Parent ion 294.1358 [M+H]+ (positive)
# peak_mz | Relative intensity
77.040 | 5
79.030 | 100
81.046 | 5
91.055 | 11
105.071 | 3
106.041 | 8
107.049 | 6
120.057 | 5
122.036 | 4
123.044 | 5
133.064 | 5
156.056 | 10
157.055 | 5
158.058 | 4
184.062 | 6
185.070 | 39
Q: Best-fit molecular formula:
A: C16H15N5O
Q: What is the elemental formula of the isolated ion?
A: C16H16N5O+
Q: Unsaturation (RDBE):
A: 12
Q: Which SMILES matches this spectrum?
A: O=C(Nc1cc(CCc2ccccc2)n[nH]1)c1cnccn1
Q: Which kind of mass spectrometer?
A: Bruker timsTOF Pro 2
Q: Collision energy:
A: 60 eV
Q: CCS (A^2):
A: 170.9
